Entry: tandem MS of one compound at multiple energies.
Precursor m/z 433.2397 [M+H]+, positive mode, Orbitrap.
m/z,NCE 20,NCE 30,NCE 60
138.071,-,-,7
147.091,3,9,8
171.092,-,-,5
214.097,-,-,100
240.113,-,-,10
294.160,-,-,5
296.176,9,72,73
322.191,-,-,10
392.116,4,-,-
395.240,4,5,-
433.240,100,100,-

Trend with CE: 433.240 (C26H30FN4O+) dominant early, 214.097 (C12H12N3O+) dominant late.
Formula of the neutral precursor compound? C26H29FN4O. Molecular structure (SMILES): C1CCC(NC(=O)c2ccc3ccnc(N4CCN(c5ccccc5F)CC4)c3c2)CC1.
